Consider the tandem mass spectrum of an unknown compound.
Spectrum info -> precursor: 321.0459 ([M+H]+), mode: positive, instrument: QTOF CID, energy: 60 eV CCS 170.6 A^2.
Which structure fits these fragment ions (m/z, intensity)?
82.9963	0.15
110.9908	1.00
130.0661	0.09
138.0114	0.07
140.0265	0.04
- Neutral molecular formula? C15H13ClN2O2S
- Suggested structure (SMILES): O=C(NC1CCN(c2ccccc2Cl)C1=O)c1ccsc1
